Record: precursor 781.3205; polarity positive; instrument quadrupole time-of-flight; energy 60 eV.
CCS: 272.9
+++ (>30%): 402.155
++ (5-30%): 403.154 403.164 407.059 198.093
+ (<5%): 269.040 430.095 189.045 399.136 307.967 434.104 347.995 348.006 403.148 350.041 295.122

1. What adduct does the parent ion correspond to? [2M+Na]+
2. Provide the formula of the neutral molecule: C20H21N5O3
3. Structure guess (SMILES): Cc1ccc(-n2nccc2NC(=O)c2ccc(OCC3CCCO3)cc2)nn1
